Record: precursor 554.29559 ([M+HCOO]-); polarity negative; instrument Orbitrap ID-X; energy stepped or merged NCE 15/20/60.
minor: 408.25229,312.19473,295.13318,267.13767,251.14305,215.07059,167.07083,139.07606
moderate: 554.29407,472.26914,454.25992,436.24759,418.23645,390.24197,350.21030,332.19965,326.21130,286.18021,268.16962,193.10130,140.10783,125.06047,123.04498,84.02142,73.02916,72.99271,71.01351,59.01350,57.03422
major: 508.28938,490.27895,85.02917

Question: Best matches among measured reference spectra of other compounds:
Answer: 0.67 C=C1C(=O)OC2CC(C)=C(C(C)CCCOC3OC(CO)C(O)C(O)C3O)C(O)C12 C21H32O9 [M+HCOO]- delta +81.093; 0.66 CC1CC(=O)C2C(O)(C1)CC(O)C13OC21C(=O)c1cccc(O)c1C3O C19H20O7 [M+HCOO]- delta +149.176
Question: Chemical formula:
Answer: C27H43NO8
Question: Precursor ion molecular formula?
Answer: C28H44NO10-
Question: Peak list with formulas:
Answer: 508.28938 C27H42NO8-, 490.27895 C27H40NO7-, 436.24759 C27H34NO4-, 140.10783 C8H14NO-, 125.06047 C7H9O2-, 123.04498 C7H7O2-, 85.02917 C4H5O2-, 71.01351 C3H3O2-
Question: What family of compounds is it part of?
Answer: Steroids and steroid derivatives / Steroidal alkaloids
Question: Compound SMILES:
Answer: CC1CCC2N(C1)CC1C(C(O)C(O)C3(O)C1CC14OC5(O)C(O)CCC1(C)C5CC(O)C34)C2(C)O
Question: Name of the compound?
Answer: Germine
